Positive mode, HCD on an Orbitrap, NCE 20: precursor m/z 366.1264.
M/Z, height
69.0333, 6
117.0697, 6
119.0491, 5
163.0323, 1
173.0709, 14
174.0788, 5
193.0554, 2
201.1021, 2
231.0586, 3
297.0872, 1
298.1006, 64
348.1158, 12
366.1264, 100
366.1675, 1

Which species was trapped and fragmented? [M+H]+
Determine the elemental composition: C20H19N3O2S
What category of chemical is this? Benzene and substituted derivatives / Anilides
Substructures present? amide, thioether, benzene ring
Report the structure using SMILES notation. Cc1ccccc1-c1nnc(CSc2ccc(NC(=O)C3CC3)cc2)o1
Which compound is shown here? N-[4-({[5-(2-METHYLPHENYL)-1,3,4-OXADIAZOL-2-YL]METHYL}SULFANYL)PHENYL]CYCLOPROPANECARBOXAMIDE
